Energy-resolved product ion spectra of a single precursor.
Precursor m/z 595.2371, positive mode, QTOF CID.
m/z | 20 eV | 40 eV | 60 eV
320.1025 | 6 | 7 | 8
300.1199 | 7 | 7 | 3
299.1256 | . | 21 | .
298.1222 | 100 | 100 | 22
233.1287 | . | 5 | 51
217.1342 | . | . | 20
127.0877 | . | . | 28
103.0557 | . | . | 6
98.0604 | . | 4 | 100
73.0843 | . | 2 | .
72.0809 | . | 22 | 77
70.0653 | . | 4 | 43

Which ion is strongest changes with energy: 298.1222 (C13H20N3O3S+) at the low end, 98.0604 (C5H8NO+) at the high end.
Ionized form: [2M+H]+
Determine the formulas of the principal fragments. 298.1222 C13H20N3O3S+; 217.1342 C13H17N2O+; 127.0877 C6H11N2O+; 98.0604 C5H8NO+; 72.0809 C4H10N+; 70.0653 C4H8N+
Formula: C13H19N3O3S
Structure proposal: O=C(NCCc1ccc(S(N)(=O)=O)cc1)N1CCCC1
